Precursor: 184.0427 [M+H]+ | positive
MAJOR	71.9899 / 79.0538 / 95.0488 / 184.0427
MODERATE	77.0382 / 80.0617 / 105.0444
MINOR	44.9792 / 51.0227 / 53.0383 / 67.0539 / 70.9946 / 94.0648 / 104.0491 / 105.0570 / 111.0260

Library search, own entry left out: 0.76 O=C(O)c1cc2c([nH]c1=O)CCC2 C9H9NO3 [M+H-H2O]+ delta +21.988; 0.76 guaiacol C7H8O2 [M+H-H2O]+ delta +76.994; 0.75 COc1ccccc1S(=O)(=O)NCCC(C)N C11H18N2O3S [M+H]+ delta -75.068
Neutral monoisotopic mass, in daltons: 183.0354
Possible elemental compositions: C8H9NO2S (+0.1 ppm), C6H3F2N5 (-1.2 ppm)
Write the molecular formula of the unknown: C8H9NO2S
Output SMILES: O=C(O)c1nc2c(s1)CCCC2
Which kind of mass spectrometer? Orbitrap ID-X
Collision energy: NCE 60%
